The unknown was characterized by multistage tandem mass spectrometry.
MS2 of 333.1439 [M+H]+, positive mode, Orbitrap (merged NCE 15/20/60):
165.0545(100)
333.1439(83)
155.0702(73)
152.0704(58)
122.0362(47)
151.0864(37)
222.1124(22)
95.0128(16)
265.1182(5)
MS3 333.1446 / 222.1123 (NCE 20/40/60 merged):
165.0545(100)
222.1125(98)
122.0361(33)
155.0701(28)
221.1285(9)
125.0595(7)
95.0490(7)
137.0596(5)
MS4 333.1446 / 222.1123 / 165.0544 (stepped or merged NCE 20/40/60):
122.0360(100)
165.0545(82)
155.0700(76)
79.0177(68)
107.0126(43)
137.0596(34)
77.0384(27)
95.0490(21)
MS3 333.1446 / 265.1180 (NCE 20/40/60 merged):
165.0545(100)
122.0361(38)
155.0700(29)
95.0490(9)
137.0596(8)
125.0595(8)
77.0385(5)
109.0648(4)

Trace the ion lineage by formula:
C17H21N2O5+, minus C5H5NO2 gives C12H16NO3+, minus C3H7N gives C9H9O3+
C17H21N2O5+, minus C4H4O gives C13H17N2O4+
Best-fit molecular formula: C17H20N2O5
Identify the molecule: N-{3-[(3,5-dimethoxybenzoyl)amino]propyl}-2-furamide
Enter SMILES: COc1cc(OC)cc(C(=O)NCCCNC(=O)c2ccco2)c1
